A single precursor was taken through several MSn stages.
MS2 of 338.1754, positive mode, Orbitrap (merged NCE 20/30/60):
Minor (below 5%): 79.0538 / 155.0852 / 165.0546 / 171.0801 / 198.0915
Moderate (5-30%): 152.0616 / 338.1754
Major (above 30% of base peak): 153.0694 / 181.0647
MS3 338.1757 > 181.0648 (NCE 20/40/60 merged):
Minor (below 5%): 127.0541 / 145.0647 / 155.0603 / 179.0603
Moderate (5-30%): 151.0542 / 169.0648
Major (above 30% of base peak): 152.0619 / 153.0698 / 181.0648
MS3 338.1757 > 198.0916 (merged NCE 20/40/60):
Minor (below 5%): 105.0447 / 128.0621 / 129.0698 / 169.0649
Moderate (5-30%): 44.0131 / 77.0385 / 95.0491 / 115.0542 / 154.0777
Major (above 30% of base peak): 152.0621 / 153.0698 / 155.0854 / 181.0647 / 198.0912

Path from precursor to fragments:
C21H24NO3+ -(C8H15NO2)-> C13H9O+
C21H24NO3+ -(C8H12O2)-> C13H12NO+
Q: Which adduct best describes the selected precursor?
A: [M+H]+
Q: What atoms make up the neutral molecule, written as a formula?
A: C21H23NO3
Q: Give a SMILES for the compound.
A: O=C(NC1CCC2OCCOC2C1)c1ccc(-c2ccccc2)cc1
